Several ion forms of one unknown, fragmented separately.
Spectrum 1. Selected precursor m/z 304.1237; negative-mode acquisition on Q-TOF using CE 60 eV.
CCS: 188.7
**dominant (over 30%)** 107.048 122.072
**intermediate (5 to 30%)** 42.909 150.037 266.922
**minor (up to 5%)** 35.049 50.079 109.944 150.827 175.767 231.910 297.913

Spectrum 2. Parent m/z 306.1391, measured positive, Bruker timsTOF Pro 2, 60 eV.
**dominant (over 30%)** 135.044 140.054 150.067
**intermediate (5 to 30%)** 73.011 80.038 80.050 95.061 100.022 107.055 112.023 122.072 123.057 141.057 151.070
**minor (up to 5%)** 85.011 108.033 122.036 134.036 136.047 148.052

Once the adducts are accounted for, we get 305.1310 from 304.1237 as [M-H]-, 305.1318 from 306.1391 as [M+H]+.
formula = C14H19N5OS
fragments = from the [M-H]- precursor, 122.072 C6H8N3-
smiles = CCc1ncc(NC(=O)NC(C)(C)c2ncc(C)s2)cn1
